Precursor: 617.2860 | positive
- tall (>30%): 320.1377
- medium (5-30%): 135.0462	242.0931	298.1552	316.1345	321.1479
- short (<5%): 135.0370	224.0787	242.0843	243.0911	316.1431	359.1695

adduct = [2M+Na]+
formula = C17H19N3O2
smiles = COc1cccc(C(=O)Nc2cc(C#N)cn2C(C)(C)C)c1
instrument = Bruker timsTOF Pro 2
collision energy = 20/40/60 eV combined
ccs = 257.1
